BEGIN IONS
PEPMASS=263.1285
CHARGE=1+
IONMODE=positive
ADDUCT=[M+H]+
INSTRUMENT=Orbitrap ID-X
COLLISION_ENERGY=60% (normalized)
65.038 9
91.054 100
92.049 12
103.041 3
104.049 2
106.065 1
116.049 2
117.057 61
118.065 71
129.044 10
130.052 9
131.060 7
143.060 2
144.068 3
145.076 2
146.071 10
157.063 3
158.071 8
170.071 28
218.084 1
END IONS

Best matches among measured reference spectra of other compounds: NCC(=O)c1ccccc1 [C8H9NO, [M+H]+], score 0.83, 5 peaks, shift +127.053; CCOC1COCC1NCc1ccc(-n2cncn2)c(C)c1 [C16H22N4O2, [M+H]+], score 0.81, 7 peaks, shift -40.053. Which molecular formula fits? C16H14N4. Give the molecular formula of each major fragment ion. 170.071 C10H8N3+, 118.065 C8H8N+, 117.057 C8H7N+, 92.049 C6H6N+, 91.054 C7H7+. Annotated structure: c1cncc(C2CC2Nc2ncnc3ccccc23)c1.
